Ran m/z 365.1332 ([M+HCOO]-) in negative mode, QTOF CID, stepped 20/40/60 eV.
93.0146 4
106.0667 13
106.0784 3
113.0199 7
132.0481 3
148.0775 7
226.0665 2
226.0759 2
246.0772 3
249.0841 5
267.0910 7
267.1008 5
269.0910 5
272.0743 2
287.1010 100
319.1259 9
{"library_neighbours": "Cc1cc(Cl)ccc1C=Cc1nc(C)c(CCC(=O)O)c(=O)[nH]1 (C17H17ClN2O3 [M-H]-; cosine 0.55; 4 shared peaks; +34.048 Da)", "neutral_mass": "320.1336", "candidate_formulas": "C7H19F3N8OS (-1.5 ppm), C17H18F2N2O2 (+4.3 ppm), C7H16F4N8O2 (+5.5 ppm), C14H22F2N2O2S (-6.3 ppm), C22H18F2 (-8.3 ppm); 47 CHNOPSFCl formulas within 10 ppm", "formula": "C17H18F2N2O2", "precursor_ion": "C18H19F2N2O4-", "fragments": "319.1259 C17H17F2N2O2-, 287.1010 C16H13F2N2O-, 106.0667 C7H8N-", "neutral_losses": "CH2O2 (formic acid from the adduct) to 319.1259", "name": "3-cyclopropyl-N-[1-(3,4-difluorophenyl)-2-methoxyethyl]-1H-pyrrole-2-carboxamide", "smiles": "COCC(NC(=O)c1[nH]ccc1C1CC1)c1ccc(F)c(F)c1"}
